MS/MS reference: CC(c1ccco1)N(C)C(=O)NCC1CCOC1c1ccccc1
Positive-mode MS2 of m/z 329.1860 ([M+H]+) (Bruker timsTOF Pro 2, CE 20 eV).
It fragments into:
95.0495	100
101.0713	7
113.0715	15
143.0858	12
169.0978	6
181.0978	58
235.1447	5
329.1863	19
